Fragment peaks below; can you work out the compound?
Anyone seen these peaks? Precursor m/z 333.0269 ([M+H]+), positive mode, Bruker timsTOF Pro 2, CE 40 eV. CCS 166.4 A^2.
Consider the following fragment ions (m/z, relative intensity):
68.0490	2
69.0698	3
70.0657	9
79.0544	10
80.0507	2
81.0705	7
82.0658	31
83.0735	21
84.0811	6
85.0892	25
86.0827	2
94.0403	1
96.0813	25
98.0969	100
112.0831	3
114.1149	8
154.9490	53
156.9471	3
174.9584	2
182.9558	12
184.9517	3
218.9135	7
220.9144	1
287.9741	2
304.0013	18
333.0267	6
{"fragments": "154.9490 C6H4Br+, 98.0969 C6H12N+, 82.0658 C5H8N+", "formula": "C12H17BrN2O2S", "groups": "secondary amine, sulfonamide, benzene ring, pyrrolidine, aryl bromide", "smiles": "c1ccc(Br)cc1S(=O)(=O)NC1CCNC1(C)C"}
